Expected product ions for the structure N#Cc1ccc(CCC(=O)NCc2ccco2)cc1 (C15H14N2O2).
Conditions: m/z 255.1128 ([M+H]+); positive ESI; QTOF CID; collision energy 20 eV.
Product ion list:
mz = np.array([81.0338,98.0584,175.0848,174.0777])
intensity = np.array([100,22,6,3])
label = ["C5H5O+","C5H8NO+","C10H11N2O+","C10H10N2O+"]
